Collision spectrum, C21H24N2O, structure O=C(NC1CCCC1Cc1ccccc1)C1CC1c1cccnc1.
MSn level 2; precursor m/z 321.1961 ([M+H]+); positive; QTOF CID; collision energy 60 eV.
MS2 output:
# m/z	rel_int	annotation
91.0546	456	C7H7+
92.0498	22	C6H6N+
93.0582	24	C6H7N+
117.0576	166	C8H7N+
118.0655	999	C8H8N+
120.0811	43	C8H10N+
128.0501	41	C9H6N+
146.0605	98	C9H8NO+
